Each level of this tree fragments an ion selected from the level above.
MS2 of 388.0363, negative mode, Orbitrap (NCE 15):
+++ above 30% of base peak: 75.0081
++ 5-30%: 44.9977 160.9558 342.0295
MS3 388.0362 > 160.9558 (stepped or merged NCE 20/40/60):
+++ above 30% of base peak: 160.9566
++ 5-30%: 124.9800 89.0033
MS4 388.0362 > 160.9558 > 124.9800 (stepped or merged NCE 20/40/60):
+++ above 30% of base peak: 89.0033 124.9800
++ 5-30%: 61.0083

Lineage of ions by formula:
C16H16Cl2NO6- -(C10H13NO5)-> C6H3Cl2O- -(ClH)-> C6H2ClO-
ADDUCT	[M+HCOO]-
FORMULA	C15H15Cl2NO4
SMILES	Clc1ccc(OCC(=O)NCC(O)c2ccc(C)o2)c(Cl)c1
